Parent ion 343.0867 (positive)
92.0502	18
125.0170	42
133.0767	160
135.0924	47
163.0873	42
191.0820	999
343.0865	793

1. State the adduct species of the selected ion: [M+H]+
2. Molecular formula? C16H14N4O3S
3. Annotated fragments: 191.0820 C10H11N2O2+, 163.0873 C9H11N2O+, 135.0924 C8H11N2+, 133.0767 C8H9N2+, 125.0170 C5H5N2S+
4. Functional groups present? lactam, pyridine, morpholine, thiophene
5. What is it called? rac-(5R,6S)-4-methyl-5-(pyridin-3-yl)-6-[3-(thiophen-2-yl)-1,2,4-oxadiazol-5-yl]morpholin-3-one
6. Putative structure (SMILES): c1(C2OCC(=O)N(C)C2c2cccnc2)nc(-c2cccs2)no1
7. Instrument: Bruker timsTOF Pro 2
8. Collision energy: 20 eV
9. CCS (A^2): 180.1
